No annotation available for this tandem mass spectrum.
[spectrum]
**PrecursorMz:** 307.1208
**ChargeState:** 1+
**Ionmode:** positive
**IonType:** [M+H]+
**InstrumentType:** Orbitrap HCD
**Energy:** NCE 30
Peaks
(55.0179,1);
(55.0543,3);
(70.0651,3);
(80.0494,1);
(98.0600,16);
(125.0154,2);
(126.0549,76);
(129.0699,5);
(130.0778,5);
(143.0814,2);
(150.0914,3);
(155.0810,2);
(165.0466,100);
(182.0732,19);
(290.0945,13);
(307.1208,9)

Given [M+H]+, one obtains M = 307.1208 - 1.0073 = 306.1135 Da.
Of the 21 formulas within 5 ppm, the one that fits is C16H19ClN2O2 (+0.1 ppm, RDBE 8).
Explaining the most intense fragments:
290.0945 C16H17ClNO2+, loss of ammonia (H3N)
182.0732 C10H13ClN+, loss of C6H7NO2
165.0466 C10H10Cl+, loss of C6H10N2O2
130.0778 C10H10+, loss of C6H10ClN2O2
129.0699 C10H9+, loss of C6H11ClN2O2
126.0549 C6H8NO2+, loss of C10H12ClN
98.0600 C5H8NO+, loss of C11H12ClNO
70.0651 C4H8N+, loss of C12H12ClNO2; pyrrolinium (proline/pyrrolidine immonium)
55.0543 C4H7+, loss of C12H13ClN2O2
Formula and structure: C16H19ClN2O2; O=C1CC(C(=O)N2CCCC2c2ccc(Cl)cc2)CCN1
